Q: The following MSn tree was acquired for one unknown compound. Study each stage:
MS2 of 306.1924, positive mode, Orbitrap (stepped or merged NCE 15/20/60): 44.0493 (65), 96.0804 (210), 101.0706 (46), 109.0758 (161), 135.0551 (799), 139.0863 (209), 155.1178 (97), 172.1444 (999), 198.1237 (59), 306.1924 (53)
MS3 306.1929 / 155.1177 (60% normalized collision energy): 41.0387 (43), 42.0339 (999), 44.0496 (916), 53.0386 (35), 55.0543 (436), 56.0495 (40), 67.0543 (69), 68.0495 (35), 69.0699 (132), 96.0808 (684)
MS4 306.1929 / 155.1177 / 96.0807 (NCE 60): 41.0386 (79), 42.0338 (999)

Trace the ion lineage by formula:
C15H24N5O2+, minus C7H9N3O gives C8H15N2O+, minus C2H5NO gives C6H10N+
1. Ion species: [M+H]+
2. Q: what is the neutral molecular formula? C15H23N5O2
3. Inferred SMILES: CNC(=O)CN1CCC(NC(=O)Nc2ccnc(C)c2)CC1
